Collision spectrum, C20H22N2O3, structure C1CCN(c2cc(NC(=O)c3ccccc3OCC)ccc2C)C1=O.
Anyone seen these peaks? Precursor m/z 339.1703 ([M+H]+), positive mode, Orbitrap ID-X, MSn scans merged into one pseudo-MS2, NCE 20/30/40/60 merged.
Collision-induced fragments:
ion 65.039: 0.62 "C5H5+", ion 77.038: 0.18 "C6H5+", ion 95.049: 0.17 "C6H7O+", ion 103.054: 0.17 "C8H7+", ion 121.028: 0.45 "C7H5O2+", ion 121.065: 0.52 "C8H9O+", ion 149.059: 1.00 "C9H9O2+", ion 339.170: 0.15 "C20H23N2O3+"
